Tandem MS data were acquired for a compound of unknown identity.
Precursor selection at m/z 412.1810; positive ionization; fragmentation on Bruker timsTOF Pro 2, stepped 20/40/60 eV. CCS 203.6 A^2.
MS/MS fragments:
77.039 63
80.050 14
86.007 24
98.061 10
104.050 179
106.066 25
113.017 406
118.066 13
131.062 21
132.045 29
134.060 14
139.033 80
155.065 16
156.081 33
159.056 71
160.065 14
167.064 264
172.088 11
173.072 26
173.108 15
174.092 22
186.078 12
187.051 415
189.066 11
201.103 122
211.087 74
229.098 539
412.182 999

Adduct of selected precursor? [M+H]+. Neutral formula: C21H25N5O2S. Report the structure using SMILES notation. CCCOc1cn(-c2ccccc2)nc1C(=O)NC1CCN(c2nccs2)CC1.
